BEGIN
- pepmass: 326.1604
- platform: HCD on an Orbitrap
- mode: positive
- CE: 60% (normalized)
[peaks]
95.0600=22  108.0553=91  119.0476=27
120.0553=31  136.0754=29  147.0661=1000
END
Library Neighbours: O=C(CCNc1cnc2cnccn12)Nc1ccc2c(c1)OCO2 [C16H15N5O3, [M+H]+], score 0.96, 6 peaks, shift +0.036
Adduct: [M+H]+
Formula: C17H19N5O2
Smiles: c12cnccn1c(NCCC(=O)Nc1ccc(OC)cc1C)cn2
Name: 3-({IMIDAZO[1,2-A]PYRAZIN-3-YL}AMINO)-N-(4-METHOXY-2-METHYLPHENYL)PROPANAMIDE
